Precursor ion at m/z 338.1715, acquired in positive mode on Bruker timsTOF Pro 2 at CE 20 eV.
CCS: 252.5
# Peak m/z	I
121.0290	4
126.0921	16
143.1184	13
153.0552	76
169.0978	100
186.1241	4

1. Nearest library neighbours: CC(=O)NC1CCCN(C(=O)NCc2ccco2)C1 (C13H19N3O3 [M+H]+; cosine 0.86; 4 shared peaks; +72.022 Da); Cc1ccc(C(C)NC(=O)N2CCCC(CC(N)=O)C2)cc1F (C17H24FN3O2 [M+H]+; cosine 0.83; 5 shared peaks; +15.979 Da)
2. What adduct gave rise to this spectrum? [M+H]+
3. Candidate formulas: C16H23N3O5 (+1.3 ppm), C19H28ClNS (+3.3 ppm), C15H24N5O2P (-7.5 ppm); 37 CHNOPSFCl formulas within 10 ppm
4. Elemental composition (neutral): C16H23N3O5
5. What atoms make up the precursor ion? C16H24N3O5+
6. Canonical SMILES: C(=O)(NCc1cc(C(=O)OC)c(C)o1)NC(C)CN1CCCC1=O
